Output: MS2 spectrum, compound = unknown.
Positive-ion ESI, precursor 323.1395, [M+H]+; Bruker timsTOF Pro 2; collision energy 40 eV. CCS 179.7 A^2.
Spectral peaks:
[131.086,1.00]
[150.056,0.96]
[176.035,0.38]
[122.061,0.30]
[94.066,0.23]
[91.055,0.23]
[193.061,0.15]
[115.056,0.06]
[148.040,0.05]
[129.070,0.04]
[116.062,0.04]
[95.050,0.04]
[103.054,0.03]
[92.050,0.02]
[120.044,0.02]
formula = C19H18N2O3
smiles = CC1(NC(=O)c2ccc3c(c2)NC(=O)CO3)Cc2ccccc2C1
